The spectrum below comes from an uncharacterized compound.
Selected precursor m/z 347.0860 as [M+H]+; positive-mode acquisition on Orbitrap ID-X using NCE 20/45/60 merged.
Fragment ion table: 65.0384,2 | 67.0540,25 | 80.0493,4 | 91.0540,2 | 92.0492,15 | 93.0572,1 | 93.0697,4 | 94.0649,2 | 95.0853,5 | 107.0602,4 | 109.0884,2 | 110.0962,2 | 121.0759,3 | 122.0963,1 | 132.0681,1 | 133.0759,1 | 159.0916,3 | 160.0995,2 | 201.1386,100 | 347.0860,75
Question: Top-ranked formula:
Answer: C16H19BrN4
Question: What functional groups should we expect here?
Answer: tertiary amine; pyridine; piperidine; pyrrolidine; pyrazole; aryl bromide
Question: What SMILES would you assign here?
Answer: Brc1cnn(C2CC3CCC(C2)N3Cc2ccncc2)c1
